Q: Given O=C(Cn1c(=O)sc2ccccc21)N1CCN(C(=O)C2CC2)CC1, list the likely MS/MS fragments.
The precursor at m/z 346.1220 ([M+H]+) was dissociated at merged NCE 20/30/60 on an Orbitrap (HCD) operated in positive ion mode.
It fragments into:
mz,intensity
69.033,23
87.092,8
109.010,3
136.021,100
155.118,7
164.016,84
192.011,77
278.096,18
346.122,6
